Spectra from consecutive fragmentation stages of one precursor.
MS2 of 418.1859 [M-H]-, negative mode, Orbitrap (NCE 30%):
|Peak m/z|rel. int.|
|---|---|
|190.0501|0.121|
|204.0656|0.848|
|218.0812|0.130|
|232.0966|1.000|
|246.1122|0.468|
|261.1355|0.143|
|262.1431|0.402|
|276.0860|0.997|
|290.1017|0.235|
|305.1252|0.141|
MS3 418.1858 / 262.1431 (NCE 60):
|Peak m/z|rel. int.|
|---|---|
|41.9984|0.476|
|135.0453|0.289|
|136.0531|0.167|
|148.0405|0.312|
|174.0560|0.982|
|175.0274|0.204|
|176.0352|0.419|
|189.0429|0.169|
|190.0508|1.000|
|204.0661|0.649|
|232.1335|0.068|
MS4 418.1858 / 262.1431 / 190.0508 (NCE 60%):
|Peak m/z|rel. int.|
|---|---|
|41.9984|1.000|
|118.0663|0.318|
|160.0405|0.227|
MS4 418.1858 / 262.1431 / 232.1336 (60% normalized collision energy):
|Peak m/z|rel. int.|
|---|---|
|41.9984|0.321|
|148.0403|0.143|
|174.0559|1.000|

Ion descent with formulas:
C22H28NO7-, minus C7H8O4 gives C15H20NO3-, minus C5H12 gives C10H8NO3-
C22H28NO7-, minus C7H8O4 gives C15H20NO3-, minus CH2O gives C14H18NO2-
Empirical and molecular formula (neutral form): C22H29NO7
What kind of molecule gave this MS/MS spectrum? Organic acids and derivatives > Carboxylic acids and derivatives > Amino acids, peptides, and analogues
Translate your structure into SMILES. CCC(C)C(C(=O)O)N1Cc2c(OCC=C(C)C)c(C)c(OC)c(C(=O)O)c2C1=O
